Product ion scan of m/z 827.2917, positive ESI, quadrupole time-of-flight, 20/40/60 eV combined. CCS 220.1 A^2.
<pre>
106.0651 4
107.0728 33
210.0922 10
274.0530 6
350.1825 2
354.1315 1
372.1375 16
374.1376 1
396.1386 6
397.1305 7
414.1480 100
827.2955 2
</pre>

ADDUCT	[2M+H]+
NEUTRAL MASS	413.1409
FORMULA	C21H23N3O4S
SMILES	Cc1ccc(NS(=O)(=O)c2ccc(C(=O)N3C4CCC3CC(=O)NC4)cc2)cc1
